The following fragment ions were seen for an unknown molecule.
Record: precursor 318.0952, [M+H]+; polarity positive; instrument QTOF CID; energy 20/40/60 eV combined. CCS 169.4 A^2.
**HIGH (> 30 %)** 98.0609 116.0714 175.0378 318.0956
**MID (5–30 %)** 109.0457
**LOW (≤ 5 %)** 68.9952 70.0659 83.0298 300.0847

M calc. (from [M+H]+): 318.0952 - 1.0073 = 317.0879 Da
60 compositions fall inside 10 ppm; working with C14H14F3NO4 (+1.4 ppm; RDBE 7).
Annotated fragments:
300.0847 C14H13F3NO3+, loss of water (H2O)
116.0714 C5H10NO2+, loss of C9H5F3O2
98.0609 C5H8NO+, loss of C9H7F3O3
70.0659 C4H8N+, loss of C10H7F3O4; pyrrolinium (proline/pyrrolidine immonium)
68.9952 CF3+, loss of C13H15NO4
Matched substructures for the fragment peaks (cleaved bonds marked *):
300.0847 *C(=O)C1CCN(C(=O)Cc2ccc(OC(F)(F)F)cc2)C1
116.0714 *N1CCC(C(=O)O)C1
70.0659 *C1CCN(*)C1
68.9952 *C(F)(F)F
Best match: O=C(O)C1CCN(C(=O)Cc2ccc(OC(F)(F)F)cc2)C1 [C14H14F3NO4]
